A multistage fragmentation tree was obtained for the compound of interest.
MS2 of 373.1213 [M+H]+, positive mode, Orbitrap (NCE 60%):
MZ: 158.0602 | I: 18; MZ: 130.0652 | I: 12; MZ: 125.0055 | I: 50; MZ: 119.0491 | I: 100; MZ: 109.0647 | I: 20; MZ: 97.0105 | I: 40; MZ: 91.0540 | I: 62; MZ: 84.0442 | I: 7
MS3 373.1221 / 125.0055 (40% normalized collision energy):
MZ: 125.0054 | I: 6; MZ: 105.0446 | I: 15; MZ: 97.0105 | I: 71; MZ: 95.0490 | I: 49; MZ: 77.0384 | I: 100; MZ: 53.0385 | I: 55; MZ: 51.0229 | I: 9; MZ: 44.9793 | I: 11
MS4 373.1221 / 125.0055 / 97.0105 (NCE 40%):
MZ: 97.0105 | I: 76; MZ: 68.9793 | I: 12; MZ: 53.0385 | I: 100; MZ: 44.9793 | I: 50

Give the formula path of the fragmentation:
C19H21N2O4S+, minus C13H16N2O3 gives C6H5OS+, minus CO gives C5H5S+
1. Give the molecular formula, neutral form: C19H20N2O4S
2. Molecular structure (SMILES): COCCNc1oc(-c2ccccc2C)nc1S(=O)(=O)c1ccccc1
